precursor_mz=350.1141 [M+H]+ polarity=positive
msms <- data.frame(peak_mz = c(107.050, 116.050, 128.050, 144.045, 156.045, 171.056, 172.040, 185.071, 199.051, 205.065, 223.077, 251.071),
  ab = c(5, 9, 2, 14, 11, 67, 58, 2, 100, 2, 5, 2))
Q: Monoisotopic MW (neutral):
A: 349.1063
Q: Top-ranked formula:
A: C19H15N3O4
Q: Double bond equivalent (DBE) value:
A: 14
Q: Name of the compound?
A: N-(4-methyl-1,2,5-oxadiazol-3-yl)-3-(phenoxymethyl)-1-benzofuran-2-carboxamide
Q: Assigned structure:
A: Cc1nonc1NC(=O)c1oc2ccccc2c1COc1ccccc1
Q: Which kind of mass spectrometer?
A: Bruker timsTOF Pro 2
Q: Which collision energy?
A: 40 eV
Q: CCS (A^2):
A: 183.2
